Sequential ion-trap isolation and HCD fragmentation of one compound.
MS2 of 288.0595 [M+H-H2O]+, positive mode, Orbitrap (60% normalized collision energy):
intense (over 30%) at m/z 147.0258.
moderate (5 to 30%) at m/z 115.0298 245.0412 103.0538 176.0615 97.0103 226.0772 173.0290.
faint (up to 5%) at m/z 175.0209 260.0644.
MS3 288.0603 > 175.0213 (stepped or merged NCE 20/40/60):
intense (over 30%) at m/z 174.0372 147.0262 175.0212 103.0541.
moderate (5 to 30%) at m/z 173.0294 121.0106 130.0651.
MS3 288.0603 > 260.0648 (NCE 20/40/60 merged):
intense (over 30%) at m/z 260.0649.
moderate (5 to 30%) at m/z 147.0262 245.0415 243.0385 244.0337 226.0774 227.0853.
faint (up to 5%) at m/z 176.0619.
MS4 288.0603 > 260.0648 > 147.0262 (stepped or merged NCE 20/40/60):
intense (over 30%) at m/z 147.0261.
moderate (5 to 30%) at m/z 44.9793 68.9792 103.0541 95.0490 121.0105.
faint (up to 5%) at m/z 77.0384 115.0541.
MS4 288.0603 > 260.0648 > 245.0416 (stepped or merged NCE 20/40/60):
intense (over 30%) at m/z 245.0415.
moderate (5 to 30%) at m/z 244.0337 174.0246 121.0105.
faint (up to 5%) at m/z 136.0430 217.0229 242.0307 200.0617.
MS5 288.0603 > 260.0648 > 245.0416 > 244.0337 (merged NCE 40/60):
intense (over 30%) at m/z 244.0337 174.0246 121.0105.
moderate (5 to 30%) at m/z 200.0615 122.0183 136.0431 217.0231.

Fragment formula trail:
C14H11FN3OS+ -(C4H4FN3)-> C10H7OS+
C14H11FN3OS+ -(CO)-> C13H11FN3S+ -(C4H4FN3)-> C9H7S+
C14H11FN3OS+ -(CO)-> C13H11FN3S+ -(CH3)-> C12H8FN3S+ -(H)-> C12H7FN3S+
Molecular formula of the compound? C14H12FN3O2S. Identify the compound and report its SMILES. OC(CNc1ncc(F)cn1)(c1ccoc1)c1cccs1. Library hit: 2-[(5-fluoropyrimidin-2-yl)amino]-1-(furan-3-yl)-1-(thiophen-2-yl)ethan-1-ol.
